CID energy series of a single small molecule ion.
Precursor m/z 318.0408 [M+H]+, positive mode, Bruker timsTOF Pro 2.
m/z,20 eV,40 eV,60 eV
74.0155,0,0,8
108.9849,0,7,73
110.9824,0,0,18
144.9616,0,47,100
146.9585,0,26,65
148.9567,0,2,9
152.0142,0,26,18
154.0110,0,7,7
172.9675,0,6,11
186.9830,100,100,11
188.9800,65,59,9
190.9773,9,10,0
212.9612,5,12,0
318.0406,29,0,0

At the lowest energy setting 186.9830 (C7H5Cl2N2+) is the base peak; at the highest, 144.9616 (C6H3Cl2+) is.
1. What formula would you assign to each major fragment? 212.9612 C8H3Cl2N2O+; 186.9830 C7H5Cl2N2+; 144.9616 C6H3Cl2+; 108.9849 C6H2Cl+
2. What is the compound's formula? C12H13Cl2N3O3
3. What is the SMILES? COCC(O)CNc1nc(-c2cc(Cl)cc(Cl)c2)no1
4. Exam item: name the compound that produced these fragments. 1-{[3-(3,5-dichlorophenyl)-1,2,4-oxadiazol-5-yl]amino}-3-methoxypropan-2-ol
